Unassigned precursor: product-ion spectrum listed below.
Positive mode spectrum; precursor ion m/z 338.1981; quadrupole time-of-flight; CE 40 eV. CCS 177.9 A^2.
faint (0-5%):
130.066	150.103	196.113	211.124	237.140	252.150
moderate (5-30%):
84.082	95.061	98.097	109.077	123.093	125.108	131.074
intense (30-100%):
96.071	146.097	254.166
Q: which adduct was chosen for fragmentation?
[M+H]+
Top-ranked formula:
C19H23N5O
Index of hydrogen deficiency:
11
Give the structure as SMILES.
Cc1nnc(C2Cc3ccccc3CN2CCCc2cncn2C)o1
